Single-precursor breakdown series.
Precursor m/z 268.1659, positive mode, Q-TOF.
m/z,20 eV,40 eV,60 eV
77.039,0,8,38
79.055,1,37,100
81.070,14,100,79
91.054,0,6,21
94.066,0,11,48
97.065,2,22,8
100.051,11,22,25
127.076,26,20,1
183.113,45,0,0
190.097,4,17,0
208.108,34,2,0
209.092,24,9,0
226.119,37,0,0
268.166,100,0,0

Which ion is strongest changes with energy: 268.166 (C13H22N3O3+) at the low end, 79.055 (C6H7+) at the high end.
1. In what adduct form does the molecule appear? [M+H]+
2. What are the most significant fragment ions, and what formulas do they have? 226.119 C10H16N3O3+, 209.092 C10H13N2O3+, 208.108 C10H14N3O2+, 190.097 C10H12N3O+, 183.113 C9H15N2O2+, 100.051 C3H6N3O+, 97.065 C6H9O+, 81.070 C6H9+
3. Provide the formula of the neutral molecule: C13H21N3O3
4. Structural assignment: CC(C)NC(=O)Cc1noc(C2CCCOCC2)n1
